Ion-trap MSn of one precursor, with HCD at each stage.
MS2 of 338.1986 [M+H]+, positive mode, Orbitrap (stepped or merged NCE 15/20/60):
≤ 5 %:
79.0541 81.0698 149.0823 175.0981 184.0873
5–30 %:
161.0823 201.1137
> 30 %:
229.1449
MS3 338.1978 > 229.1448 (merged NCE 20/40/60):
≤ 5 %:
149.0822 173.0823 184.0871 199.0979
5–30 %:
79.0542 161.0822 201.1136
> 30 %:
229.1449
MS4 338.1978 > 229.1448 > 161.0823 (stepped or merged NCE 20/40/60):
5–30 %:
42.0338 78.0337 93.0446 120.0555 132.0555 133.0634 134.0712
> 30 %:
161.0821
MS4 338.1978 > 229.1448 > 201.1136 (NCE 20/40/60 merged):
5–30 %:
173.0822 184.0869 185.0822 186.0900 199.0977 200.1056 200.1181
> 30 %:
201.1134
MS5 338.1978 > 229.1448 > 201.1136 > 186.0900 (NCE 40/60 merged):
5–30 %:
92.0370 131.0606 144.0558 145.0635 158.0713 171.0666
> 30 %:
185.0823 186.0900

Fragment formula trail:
C19H24N5O+ -(C6H7NO)-> C13H17N4+ -(C5H8)-> C8H9N4+
C19H24N5O+ -(C6H7NO)-> C13H17N4+ -(C2H4)-> C11H13N4+ -(CH3)-> C10H10N4+
- Assigned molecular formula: C19H23N5O
- Structure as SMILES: Cc1cc2c(N3CCC(COc4ccncc4C)CC3)nccn2n1
- Best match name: 3-methyl-4-[(1-{2-methylpyrazolo[1,5-a]pyrazin-4-yl}piperidin-4-yl)methoxy]pyridine
